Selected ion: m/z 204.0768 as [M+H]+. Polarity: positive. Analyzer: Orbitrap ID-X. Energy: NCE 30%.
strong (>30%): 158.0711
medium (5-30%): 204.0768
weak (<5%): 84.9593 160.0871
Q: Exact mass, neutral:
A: 203.0695
Q: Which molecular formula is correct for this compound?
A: C10H9N3O2
Q: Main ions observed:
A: 158.0711 C9H8N3+
Q: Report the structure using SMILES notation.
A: O=C(O)CNc1ncnc2ccccc12
